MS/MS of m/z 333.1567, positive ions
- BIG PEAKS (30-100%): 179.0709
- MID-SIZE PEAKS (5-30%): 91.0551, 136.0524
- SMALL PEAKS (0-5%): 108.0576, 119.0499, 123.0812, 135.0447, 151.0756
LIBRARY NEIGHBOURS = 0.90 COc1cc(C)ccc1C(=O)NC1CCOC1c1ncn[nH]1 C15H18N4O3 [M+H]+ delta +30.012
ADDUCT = [M+H]+
CANDIDATE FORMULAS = C17H16N8 (-1.1 ppm), C8H22ClFN8O3 (+2.1 ppm), C16H20N4O4 (+2.9 ppm), C11H26F2N4OS2 (-6.6 ppm), C12H22FN6O2P (-9.5 ppm); 47 CHNOPSFCl formulas within 10 ppm
FORMULA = C16H20N4O4
PRECURSOR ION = C16H21N4O4+
FRAGMENTS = 179.0709 C10H11O3+; 136.0524 C6H6N3O+; 91.0551 C7H7+
DIAGNOSTIC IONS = 135.0447 = methylenedioxybenzyl or methoxybenzoyl
RDBE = 9
SMILES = COc1ccc(C(=O)NC2CCOC2c2ncn[nH]2)c(C)c1OC
NAME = 3,4-dimethoxy-2-methyl-N-[(2R,3S)-2-(1H-1,2,4-triazol-5-yl)oxolan-3-yl]benzamide
INSTRUMENT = Bruker timsTOF Pro 2
COLLISION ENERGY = 40 eV
CCS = 179.8
